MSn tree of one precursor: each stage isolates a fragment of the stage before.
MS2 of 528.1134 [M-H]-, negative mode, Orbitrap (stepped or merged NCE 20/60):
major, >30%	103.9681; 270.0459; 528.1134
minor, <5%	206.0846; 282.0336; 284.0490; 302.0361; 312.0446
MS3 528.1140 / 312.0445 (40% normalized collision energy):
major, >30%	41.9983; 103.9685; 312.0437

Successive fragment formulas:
C29H23ClN3O3S-, minus C14H13Cl gives C15H10N3O3S-
Formula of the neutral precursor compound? C29H24ClN3O3S
Structure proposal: Cc1ccc(CN(Cc2ccc(-c3ccccc3S(=O)(=O)NC#N)cc2)C(=O)c2ccccc2Cl)cc1
